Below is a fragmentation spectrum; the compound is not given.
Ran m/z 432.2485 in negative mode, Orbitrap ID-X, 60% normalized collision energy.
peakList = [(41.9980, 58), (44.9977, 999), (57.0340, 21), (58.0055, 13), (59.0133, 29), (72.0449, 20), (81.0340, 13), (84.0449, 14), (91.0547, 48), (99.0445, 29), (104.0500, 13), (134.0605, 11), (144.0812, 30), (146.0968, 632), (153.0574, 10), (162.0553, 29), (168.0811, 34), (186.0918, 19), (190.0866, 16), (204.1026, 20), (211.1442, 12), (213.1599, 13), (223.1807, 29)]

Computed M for [M+HCOO]-: 432.2485 - 44.9982 = 387.2503
Elemental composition C22H33N3O3 (-4.9 ppm, RDBE 8), picked from 15 formulas within 5 ppm.
Proposed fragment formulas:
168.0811 C12H10N-, loss of C11H24N2O5
146.0968 C10H12N-, loss of C13H22N2O5
144.0812 C10H10N-, loss of C13H24N2O5
91.0547 C7H7-, loss of C16H27N3O5
41.9980 CNO-, loss of C22H34N2O4; cyanate
The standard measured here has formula C22H33N3O3 and structure CC1OCC(=O)N(Cc2ccccc2)C1C(=O)NC1CC(C)(C)NC(C)(C)C1.
